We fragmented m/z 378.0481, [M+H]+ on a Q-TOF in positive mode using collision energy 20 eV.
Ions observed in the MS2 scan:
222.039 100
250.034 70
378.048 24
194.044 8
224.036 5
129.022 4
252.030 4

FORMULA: C17H13ClFN3O2S
SMILES: Cc1sc(=O)n(CC(=O)Nc2ccc(Cl)cn2)c1-c1ccc(F)cc1
